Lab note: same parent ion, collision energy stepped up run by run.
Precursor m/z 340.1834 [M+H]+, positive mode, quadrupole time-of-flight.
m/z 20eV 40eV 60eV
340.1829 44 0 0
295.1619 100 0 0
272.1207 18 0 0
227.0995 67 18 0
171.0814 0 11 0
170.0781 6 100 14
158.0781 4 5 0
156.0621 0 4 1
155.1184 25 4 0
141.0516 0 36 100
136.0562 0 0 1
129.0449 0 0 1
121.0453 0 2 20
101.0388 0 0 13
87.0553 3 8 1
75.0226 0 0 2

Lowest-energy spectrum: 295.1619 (C16H21F2N2O+) on top. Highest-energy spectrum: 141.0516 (C8H7F2+) on top.
{"formula": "C17H23F2N3O2", "smiles": "NC(=O)CN(CC(=O)NCCc1c(F)cccc1F)C1CCCC1"}
